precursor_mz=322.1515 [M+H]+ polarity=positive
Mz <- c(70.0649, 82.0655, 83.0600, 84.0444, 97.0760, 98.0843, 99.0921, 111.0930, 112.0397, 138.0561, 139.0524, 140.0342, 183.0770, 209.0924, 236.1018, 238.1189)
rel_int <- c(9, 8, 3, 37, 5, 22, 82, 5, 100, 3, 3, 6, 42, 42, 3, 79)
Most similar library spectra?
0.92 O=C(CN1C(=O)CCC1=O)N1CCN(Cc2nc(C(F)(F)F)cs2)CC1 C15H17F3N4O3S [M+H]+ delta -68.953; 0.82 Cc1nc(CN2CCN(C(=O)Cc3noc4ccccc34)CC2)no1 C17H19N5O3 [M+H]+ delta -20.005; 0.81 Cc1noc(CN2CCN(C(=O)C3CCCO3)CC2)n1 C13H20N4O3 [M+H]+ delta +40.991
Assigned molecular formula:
C14H19N5O4
Elemental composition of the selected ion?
C14H20N5O4+
List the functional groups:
amide, imide, tertiary amine, piperazine
Write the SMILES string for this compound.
Cc1nc(CN2CCN(C(=O)CN3C(=O)CCC3=O)CC2)no1
MS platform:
Bruker timsTOF Pro 2
Which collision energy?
40 eV
CCS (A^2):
171.8
